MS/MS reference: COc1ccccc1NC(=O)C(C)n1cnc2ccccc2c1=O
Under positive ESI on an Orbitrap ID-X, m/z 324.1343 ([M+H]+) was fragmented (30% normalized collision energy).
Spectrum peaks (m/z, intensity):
Large (above 30% of base peak) | 147.055 [C8H7N2O+], 150.091 [C9H12NO+], 178.086 [C10H12NO2+]
Medium (5-30%) | 135.080, 161.071 [C9H9N2O+], 173.071 [C10H9N2O+], 201.066 [C11H9N2O2+], 324.134 [C18H18N3O3+]
Small (below 5%) | 124.076 [C7H10NO+], 133.065 [C9H9O+], 146.060 [C9H8NO+]
